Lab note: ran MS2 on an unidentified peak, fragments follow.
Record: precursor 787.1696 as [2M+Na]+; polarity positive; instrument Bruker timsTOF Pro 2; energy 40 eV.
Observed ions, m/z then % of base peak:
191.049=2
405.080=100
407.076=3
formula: C18H17ClF2N2O3
groups: amide, methoxy, benzene ring, pyridine, aryl chloride
smiles: COc1ccc(Cl)c2c1N(C(=O)c1cc(OCC(F)F)ccn1)CCC2
